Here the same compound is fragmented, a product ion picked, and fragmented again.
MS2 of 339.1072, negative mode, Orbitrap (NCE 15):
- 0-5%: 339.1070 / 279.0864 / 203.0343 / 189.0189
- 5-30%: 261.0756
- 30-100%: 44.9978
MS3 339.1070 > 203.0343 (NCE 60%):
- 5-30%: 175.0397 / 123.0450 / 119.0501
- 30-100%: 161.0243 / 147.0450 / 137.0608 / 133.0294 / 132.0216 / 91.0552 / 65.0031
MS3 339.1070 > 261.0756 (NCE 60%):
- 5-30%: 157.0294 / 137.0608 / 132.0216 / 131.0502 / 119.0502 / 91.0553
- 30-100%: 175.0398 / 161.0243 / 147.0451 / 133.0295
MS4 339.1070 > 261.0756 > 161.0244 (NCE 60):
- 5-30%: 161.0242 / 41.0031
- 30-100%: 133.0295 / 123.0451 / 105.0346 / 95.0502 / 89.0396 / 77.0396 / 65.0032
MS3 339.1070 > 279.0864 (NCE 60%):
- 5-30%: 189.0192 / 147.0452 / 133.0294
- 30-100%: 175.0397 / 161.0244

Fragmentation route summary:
C16H19O8- -(C5H12O4)-> C11H7O4-
C16H19O8- -(C2H6O3)-> C14H13O5- -(C5H8O2)-> C9H5O3-
C16H19O8- -(C2H4O2)-> C14H15O6-
Which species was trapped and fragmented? [M+HCOO]-
Molecular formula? C15H18O6
Please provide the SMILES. COc1cc2oc(=O)ccc2cc1C(O)C(O)C(C)(C)O
Record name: Angelitriol
